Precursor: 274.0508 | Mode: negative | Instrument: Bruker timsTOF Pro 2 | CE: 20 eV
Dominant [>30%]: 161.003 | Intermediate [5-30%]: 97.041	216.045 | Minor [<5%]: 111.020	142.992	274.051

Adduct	[M-H]-
Candidate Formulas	C9H13N3O5S (+1.8 ppm), C7H15F2N3O2S2 (+2.5 ppm), C11H10N5O2P (+3.1 ppm), C7H15FNO7P (+3.9 ppm); 43 CHNOPSFCl formulas within 10 ppm
Formula	C9H13N3O5S
Name	2-[N-(prop-2-en-1-yl)-3-amino-5-methyl-1,2-oxazole-4-sulfonamido]acetic acid
Smiles	C=CCN(CC(=O)O)S(=O)(=O)c1c(N)noc1C
